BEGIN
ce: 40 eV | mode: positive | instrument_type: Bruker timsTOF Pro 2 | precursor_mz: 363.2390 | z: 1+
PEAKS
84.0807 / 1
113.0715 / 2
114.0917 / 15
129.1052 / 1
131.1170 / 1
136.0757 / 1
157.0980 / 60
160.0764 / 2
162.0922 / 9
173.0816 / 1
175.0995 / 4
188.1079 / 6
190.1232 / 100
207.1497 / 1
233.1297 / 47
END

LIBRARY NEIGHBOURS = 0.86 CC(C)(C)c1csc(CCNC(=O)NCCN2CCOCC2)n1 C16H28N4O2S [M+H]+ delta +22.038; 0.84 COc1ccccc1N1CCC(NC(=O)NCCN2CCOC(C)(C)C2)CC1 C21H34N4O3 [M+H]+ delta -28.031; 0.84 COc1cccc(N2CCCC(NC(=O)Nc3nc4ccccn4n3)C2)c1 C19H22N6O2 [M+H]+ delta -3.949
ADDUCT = [M+H]+
NEUTRAL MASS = 362.2318
FORMULA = C19H30N4O3
FRAGMENTS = 233.1297 C13H17N2O2+; 190.1232 C12H16NO+; 157.0980 C7H13N2O2+
SMILES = C1COCCN1CCNC(=O)NC1CCCN(c2cccc(OC)c2)C1
NAME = 3-[1-(3-methoxyphenyl)piperidin-3-yl]-1-[2-(morpholin-4-yl)ethyl]urea
